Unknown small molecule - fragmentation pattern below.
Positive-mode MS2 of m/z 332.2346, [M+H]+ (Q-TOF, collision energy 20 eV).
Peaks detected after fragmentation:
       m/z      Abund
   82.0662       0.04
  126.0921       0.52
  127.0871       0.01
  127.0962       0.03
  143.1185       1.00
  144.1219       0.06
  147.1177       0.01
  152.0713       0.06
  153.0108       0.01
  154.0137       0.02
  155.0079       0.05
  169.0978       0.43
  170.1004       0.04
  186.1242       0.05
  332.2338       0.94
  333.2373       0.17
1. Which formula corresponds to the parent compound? C19H29N3O2
2. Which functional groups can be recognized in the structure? amide; urea; benzene ring; piperidine
3. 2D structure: Cc1ccc(C(C)(C)CNC(=O)N2CCC(CC(N)=O)CC2)cc1
